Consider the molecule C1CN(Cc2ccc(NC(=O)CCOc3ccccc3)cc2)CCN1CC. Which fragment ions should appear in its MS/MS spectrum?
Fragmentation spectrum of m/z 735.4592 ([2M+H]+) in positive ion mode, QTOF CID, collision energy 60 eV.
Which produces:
254.119 100
115.124 9
106.065 66
